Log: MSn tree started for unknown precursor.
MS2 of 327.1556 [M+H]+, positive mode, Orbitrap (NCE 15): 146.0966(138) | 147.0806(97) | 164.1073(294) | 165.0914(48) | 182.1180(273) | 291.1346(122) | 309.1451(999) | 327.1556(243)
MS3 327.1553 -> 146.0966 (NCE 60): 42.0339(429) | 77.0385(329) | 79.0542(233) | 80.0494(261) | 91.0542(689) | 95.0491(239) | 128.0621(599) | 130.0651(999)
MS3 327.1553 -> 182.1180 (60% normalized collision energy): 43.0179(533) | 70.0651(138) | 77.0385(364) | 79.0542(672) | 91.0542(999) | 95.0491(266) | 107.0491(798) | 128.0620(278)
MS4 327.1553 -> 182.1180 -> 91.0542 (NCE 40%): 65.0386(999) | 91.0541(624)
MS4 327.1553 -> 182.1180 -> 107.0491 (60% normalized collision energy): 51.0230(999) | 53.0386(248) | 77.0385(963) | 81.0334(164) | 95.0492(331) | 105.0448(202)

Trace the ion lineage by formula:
C15H23N2O6+ -(C5H11NO6)-> C10H12N+
C15H23N2O6+ -(C5H7NO4)-> C10H16NO2+ -(C3H9NO2)-> C7H7+
C15H23N2O6+ -(C5H7NO4)-> C10H16NO2+ -(C3H9NO)-> C7H7O+
{"formula": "C15H22N2O6", "smiles": "CC(NC(=O)C(N)CC(O)C(=O)O)C(O)C12CC1CC=CC2=O"}
